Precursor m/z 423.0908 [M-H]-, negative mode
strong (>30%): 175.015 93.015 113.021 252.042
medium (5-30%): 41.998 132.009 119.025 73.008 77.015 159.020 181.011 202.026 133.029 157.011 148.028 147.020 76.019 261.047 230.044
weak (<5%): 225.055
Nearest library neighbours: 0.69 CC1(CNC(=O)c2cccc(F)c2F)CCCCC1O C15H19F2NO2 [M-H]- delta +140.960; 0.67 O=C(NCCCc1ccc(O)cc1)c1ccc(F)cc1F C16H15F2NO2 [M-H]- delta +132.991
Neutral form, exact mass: 424.0983
Formula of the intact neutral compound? C21H14F2N4O4
Formula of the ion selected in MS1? C21H13F2N4O4-
Which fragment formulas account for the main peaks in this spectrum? 252.042 C13H6N3O3-, 202.026 C9H4N3O3-, 159.020 C8H3N2O2-, 132.009 C7H2NO2-, 113.021 C6H3F2-, 93.015 C6H2F-, 73.008 C6H-, 41.998 CNO-
Do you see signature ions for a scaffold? 41.998 = cyanate
Structural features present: amide, phenol, methoxy, benzene ring, pyridine, aryl fluoride
What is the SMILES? COc1ccc(-c2noc(-c3ccc(NC(=O)c4cc(F)cc(F)c4)cc3O)n2)cn1
Instrument: Orbitrap ID-X
Which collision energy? 60% (normalized)
